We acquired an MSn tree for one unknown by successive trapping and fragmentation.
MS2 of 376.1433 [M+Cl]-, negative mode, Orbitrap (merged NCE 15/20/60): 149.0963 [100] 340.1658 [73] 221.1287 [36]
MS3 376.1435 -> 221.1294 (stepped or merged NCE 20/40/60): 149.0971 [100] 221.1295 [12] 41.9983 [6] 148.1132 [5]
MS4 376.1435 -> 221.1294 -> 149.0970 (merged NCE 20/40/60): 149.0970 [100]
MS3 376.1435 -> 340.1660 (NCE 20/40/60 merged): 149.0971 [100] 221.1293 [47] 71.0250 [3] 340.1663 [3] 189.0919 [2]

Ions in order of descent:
C19H23ClN3O3- -(C7H6ClNO)-> C12H17N2O2- -(C2H4N2O)-> C10H13O-
C19H23ClN3O3- -(ClH)-> C19H22N3O3-
Question: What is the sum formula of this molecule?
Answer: C19H23N3O3
Question: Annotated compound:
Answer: 2-[(2-isopropyl-5-methylphenoxy)acetyl]-N-phenylhydrazinecarboxamide
Question: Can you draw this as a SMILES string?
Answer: Cc1ccc(C(C)C)c(OCC(=O)NNC(=O)Nc2ccccc2)c1
